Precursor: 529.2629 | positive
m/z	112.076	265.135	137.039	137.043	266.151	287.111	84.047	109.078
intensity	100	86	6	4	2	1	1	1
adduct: [2M+H]+
neutral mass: 264.1274
formula: C14H17FN2O2
fragments: 112.076 C6H10NO+
smiles: CCN1CC(NC(=O)c2ccc(C)c(F)c2)CC1=O
name: N-(1-ethyl-5-oxopyrrolidin-3-yl)-3-fluoro-4-methylbenzamide
instrument: Bruker timsTOF Pro 2
collision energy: stepped 20/40/60 eV
ccs: 222.9
